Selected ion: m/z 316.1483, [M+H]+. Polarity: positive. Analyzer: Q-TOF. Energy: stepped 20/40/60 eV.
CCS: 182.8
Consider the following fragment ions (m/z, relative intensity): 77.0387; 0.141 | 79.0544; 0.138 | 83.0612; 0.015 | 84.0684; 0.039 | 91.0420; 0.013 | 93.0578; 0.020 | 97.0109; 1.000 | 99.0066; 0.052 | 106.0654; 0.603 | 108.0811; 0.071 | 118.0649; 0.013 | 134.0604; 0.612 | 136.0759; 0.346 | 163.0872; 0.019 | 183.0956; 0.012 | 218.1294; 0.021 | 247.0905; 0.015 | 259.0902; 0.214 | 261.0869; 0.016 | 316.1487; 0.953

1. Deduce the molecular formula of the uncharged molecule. C17H21N3OS
2. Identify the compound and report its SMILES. C1CN(C(=O)c2ccc(C)nc2C)CCN1Cc1ccsc1
